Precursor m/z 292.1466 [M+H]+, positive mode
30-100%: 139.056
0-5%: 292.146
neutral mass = 291.1383
formula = C15H18FN3O2
precursor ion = C15H19FN3O2+
smiles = COc1ccc(CN2CCC(c3nc(C)no3)C2)cc1F
instrument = Bruker timsTOF Pro 2
collision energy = 20 eV
ccs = 168.5
